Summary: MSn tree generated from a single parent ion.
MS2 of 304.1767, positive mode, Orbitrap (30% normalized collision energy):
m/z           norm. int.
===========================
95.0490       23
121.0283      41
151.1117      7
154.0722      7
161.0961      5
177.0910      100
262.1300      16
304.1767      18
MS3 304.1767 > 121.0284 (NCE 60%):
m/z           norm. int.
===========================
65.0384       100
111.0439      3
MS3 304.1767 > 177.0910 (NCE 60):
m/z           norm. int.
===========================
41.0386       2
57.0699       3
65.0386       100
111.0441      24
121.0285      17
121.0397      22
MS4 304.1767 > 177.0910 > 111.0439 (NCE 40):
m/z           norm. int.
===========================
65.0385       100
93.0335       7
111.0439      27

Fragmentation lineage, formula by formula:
C15H22N5O2+ -(C8H17N5)-> C7H5O2+
C15H22N5O2+ -(C4H9N5)-> C11H13O2+
Precursor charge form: [M+H]+
Identify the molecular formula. C15H21N5O2
Please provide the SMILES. CCCCOc1ccc(C(=O)Nc2nnn(CCC)n2)cc1
